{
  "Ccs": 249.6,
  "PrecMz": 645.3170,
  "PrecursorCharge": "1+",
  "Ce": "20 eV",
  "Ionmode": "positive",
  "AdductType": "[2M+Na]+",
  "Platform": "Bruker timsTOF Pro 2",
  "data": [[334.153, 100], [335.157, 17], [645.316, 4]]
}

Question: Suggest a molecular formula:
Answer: C18H21N3O2
